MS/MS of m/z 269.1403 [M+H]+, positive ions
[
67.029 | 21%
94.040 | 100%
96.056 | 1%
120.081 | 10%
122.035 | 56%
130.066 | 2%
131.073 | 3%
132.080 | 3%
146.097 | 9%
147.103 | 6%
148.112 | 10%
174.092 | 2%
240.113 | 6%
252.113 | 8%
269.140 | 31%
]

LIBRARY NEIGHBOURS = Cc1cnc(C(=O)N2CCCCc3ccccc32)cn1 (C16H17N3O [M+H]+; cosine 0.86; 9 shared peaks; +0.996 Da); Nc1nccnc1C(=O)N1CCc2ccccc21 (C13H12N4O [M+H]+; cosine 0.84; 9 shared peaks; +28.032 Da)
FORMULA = C15H16N4O
FRAGMENTS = 148.112 C10H14N+; 146.097 C10H12N+; 122.035 C5H4N3O+; 120.081 C8H10N+; 94.040 C4H4N3+
NAME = 3-(7-methyl-1,2,3,4-tetrahydroquinoline-1-carbonyl)pyrazin-2-amine
SMILES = Cc1ccc2c(c1)N(C(=O)c1nccnc1N)CCC2
INSTRUMENT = Bruker timsTOF Pro 2
COLLISION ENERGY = 20/40/60 eV combined
CCS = 157.1
